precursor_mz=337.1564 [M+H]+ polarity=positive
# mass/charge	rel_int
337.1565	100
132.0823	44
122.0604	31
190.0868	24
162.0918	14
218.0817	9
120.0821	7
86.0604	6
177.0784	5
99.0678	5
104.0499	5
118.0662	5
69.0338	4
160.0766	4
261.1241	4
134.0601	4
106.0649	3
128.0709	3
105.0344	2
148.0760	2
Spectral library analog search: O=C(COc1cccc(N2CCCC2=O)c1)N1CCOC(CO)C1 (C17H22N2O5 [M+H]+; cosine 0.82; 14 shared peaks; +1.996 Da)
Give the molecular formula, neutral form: C17H21FN2O4
Groups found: amide; lactam; benzene ring; morpholine
Proposed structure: C1CC(=O)N(c2cccc(OCC(=O)N3CCOC(CF)C3)c2)C1
Instrument: Bruker timsTOF Pro 2
Energy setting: 20/40/60 eV combined
Collision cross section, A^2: 173.1
